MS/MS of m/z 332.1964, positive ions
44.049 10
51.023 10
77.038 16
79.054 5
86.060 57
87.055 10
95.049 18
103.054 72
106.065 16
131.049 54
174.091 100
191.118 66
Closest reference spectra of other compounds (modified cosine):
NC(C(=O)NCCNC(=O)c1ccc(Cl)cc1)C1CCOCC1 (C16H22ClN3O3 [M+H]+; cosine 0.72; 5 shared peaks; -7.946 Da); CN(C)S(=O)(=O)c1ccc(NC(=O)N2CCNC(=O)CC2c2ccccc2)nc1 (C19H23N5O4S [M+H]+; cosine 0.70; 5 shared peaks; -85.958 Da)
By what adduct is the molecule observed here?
[M+H]+
Formula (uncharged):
C18H25N3O3
Give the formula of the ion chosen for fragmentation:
C18H26N3O3+
Inferred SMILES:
C1CC(O)CCC1NC(=O)N1CCNC(=O)CC1c1ccccc1
Instrument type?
Orbitrap ID-X, MSn scans merged into one pseudo-MS2
Collision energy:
NCE 20/30/40/60 merged
